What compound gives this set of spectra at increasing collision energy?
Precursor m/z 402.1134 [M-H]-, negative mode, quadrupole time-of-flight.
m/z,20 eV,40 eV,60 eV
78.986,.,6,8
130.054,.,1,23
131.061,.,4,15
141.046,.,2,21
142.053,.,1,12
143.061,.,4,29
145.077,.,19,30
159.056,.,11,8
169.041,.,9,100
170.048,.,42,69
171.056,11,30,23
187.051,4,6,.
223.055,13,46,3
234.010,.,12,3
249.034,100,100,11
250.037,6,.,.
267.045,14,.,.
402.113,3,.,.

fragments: 223.055 C10H11N2O2S-; 171.056 C10H7N2O-; 169.041 C10H5N2O-; 159.056 C9H7N2O-; 145.077 C9H9N2-; 143.061 C9H7N2-; 141.046 C9H5N2-; 131.061 C8H7N2-
formula: C19H21N3O5S
smiles: CS(=O)(=O)Cc1nc2ccccc2n1CC(=O)N1CCOCC1c1ccco1
name: 1-[3-(furan-2-yl)morpholin-4-yl]-2-[2-(methanesulfonylmethyl)-1H-1,3-benzodiazol-1-yl]ethan-1-one
